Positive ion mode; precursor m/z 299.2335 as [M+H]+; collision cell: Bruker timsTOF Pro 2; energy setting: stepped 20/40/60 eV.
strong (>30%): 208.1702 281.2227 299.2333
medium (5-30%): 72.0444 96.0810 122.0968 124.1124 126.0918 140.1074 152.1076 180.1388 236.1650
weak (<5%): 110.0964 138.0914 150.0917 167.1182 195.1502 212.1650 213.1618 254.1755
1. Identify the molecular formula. C16H30N2O3
2. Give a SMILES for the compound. CN(C)C(=O)CC1(O)CCCN(CCOCC2CCC2)C1
